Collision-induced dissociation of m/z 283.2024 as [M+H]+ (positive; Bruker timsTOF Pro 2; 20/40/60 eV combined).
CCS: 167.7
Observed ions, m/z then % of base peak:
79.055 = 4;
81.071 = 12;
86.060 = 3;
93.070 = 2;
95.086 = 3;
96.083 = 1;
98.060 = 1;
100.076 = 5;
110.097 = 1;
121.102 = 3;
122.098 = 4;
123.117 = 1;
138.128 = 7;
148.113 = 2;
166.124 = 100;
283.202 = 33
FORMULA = C15H26N2O3
SMILES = O=C(NCC1COCCO1)N1CCCC1C1CCCC1
